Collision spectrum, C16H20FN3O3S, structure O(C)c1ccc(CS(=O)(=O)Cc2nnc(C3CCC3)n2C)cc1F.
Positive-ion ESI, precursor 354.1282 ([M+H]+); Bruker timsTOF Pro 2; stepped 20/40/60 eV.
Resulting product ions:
strong (>30%): 122.0718 139.0559 [C8H8FO+] 150.1031 [C8H12N3+] 151.1110 354.1294 [C16H21FN3O3S+]
medium (5-30%): 97.0641 124.0875 136.0875 [C7H10N3+] 262.1359 290.1668
weak (<5%): 77.0391 [C6H5+] 105.0339 [C7H5O+] 109.0710 258.1406 289.1589
Collision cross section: 179.0
